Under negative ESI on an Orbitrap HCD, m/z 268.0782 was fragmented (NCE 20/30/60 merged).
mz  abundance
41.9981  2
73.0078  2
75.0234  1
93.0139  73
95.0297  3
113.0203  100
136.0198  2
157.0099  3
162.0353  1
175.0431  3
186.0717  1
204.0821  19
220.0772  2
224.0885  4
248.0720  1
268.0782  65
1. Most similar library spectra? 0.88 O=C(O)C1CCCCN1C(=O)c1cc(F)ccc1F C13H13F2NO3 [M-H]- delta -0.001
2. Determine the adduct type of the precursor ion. [M-H]-
3. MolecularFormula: C13H13F2NO3
4. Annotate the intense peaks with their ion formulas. 224.0885 C12H12F2NO-; 204.0821 C12H11FNO-; 113.0203 C6H3F2-; 93.0139 C6H2F-
5. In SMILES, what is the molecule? O=C(O)C1(NC(=O)c2cc(F)ccc2F)CCCC1
